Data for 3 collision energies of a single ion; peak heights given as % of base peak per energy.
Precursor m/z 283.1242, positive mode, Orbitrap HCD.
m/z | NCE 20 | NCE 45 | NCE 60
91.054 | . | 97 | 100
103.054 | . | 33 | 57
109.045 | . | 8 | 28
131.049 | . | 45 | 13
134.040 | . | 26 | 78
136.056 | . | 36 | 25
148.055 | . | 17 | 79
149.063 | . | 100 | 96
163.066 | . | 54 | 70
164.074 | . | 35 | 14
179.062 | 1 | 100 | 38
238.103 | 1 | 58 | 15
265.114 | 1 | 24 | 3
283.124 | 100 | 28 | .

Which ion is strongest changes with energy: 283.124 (C17H16FN2O+) at the low end, 91.054 (C7H7+) at the high end.
Which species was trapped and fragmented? [M+H]+. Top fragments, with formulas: 265.114 C17H14FN2+; 238.103 C16H13FN+; 179.062 C9H8FN2O+; 164.074 C9H9FN2+; 163.066 C9H8FN2+; 149.063 C9H8FN+; 148.055 C9H7FN+; 136.056 C8H7FN+. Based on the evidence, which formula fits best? C17H15FN2O. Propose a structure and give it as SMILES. CC1=NC(Cc2ccccc2)C(=O)Nc2ccc(F)cc21.
